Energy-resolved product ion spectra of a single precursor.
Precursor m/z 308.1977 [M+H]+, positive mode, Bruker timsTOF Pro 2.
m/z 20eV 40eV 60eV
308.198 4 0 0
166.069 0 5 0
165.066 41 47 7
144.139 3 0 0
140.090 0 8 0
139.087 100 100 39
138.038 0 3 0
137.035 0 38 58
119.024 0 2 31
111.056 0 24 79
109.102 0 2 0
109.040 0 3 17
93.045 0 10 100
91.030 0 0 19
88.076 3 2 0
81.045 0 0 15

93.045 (C5H5N2+) becomes the base peak at high energy, while 139.087 (C7H11N2O+) holds that role at low energy.
fragments	165.066 C8H9N2O2+, 139.087 C7H11N2O+, 137.035 C6H5N2O2+, 119.024 C6H3N2O+, 111.056 C5H7N2O+, 109.040 C5H5N2O+, 93.045 C5H5N2+, 91.030 C5H3N2+
formula	C16H25N3O3
smiles	CCn1cccc(NC(=O)NC2CC(C)(C)OC2(C)C)c1=O
